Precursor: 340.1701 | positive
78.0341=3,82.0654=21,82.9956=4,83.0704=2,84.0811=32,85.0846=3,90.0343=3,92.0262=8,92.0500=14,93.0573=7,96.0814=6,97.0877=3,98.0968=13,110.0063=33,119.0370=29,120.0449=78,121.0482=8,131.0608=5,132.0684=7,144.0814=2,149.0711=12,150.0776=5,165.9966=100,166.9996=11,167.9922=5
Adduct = [M+H]+
Candidate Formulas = C13H26FN3O4S (+0.1 ppm), C11H20F3N7O2 (-0.7 ppm), C16H25N3O3S (+3.4 ppm), C14H22FN7S (-3.9 ppm); 40 CHNOPSFCl formulas within 10 ppm
Formula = C16H25N3O3S
Groups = amide; secondary amine; aniline nitrogen; sulfonamide; benzene ring; piperidine
Smiles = CCCS(=O)(=O)Nc1ccccc1C(=O)NCC1CCCNC1
Instrument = Bruker timsTOF Pro 2
Collision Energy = 60 eV
Ccs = 175.3
